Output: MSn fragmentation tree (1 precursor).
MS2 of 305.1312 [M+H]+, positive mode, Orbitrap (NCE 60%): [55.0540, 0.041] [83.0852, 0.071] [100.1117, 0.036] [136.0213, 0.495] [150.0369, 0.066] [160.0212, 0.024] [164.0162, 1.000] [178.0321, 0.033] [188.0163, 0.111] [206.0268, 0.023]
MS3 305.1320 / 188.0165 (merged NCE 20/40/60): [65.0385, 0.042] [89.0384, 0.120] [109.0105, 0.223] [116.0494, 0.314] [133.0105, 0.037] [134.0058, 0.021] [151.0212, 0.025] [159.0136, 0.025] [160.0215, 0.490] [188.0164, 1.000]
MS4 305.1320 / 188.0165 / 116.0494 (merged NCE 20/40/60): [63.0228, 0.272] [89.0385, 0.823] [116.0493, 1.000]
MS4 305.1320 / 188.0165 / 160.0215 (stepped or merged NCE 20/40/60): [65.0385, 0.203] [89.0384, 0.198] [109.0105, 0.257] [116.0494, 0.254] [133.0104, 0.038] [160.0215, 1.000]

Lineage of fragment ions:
C16H21N2O2S+, minus C6H15NO gives C10H6NOS+, minus C2OS gives C8H6N+
C16H21N2O2S+, minus C6H15NO gives C10H6NOS+, minus CO gives C9H6NS+
- State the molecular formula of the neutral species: C16H20N2O2S
- Structure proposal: c1cccc2c1SC(CC(=O)NC1CCCCC1)C(=O)N2
